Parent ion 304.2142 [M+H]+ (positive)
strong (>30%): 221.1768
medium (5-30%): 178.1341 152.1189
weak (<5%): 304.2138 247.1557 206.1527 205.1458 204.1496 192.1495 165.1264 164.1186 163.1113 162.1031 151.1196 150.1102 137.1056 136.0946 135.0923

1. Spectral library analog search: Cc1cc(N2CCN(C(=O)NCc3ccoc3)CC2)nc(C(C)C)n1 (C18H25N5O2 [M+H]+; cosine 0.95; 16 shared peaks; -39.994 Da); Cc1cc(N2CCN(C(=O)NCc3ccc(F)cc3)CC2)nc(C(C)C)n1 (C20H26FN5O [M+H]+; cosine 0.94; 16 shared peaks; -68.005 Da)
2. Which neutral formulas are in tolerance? C13H26FN5O2 (-0.4 ppm), C14H30N3O2P (-2.1 ppm), C16H25N5O (+3.3 ppm), C16H33NS2 (+4.9 ppm), C15H29NO5 (+7.8 ppm); 8 CHNOPSFCl formulas within 10 ppm
3. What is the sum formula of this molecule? C16H25N5O
4. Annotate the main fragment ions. 221.1768 C12H21N4+; 178.1341 C10H16N3+; 152.1189 C8H14N3+
5. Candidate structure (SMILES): Cc1cc(N2CCN(C(=O)NC3CC3)CC2)nc(C(C)C)n1
6. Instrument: Bruker timsTOF Pro 2
7. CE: 40 eV
8. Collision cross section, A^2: 180.6
